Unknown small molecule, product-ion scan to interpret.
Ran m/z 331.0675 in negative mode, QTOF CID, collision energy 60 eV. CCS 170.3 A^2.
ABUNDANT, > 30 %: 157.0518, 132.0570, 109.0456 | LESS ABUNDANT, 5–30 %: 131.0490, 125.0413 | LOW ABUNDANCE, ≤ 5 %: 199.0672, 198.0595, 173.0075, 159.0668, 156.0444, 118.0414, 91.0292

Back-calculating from [M-H]-, 331.0675 + 1.0073 yields a neutral mass of 332.0748 Da.
With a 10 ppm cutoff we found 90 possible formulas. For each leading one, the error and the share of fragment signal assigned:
C13H7F3N8 +0.6 ppm, 100%
C15H13FN4O2S +1.4 ppm, 100%
C10H8F4N8O -2.8 ppm, 100%
C15H13FN4O2S and C13H7F3N8 explain the fragments about equally well. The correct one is C15H13FN4O2S (+1.4 ppm, RDBE 11).
Fragment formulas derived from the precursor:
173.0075 C7H6FO2S-, loss of C8H6N4
157.0518 C8H5N4-, loss of C7H7FO2S
109.0456 C7H6F-, loss of C8H6N4O2S
Proposed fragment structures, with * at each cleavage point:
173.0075 *S(=O)(=O)c1ccc(F)c(C)c1
157.0518 *Nc1cnccc1-n1cccn1
109.0456 *c1ccc(F)c(C)c1
We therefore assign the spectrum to Cc1cc(S(=O)(=O)Nc2cnccc2-n2cccn2)ccc1F, a compound of formula C15H13FN4O2S.
